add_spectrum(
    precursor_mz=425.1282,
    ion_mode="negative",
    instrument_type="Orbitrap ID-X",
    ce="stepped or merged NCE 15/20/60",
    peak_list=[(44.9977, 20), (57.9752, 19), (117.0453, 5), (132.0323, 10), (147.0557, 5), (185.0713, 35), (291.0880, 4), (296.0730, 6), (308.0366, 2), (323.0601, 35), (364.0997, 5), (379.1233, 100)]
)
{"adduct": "[M+HCOO]-", "candidate_formulas": "C16H26Cl2F4O (+0.8 ppm), C13H23F3O9 (+1.5 ppm), C20H20N4O2S (-1.8 ppm), C12H19ClF2N8O2 (+3.3 ppm), C11H20F4N4O6 (-5.0 ppm); 65 CHNOPSFCl formulas within 5 ppm", "formula": "C20H20N4O2S", "fragments": "379.1233 C20H19N4O2S-, 323.0601 C16H11N4O2S-", "smiles": "COc1ccc(N(C)c2nnc(-c3ccc(NC(=O)C4CC4)cc3)s2)cc1"}
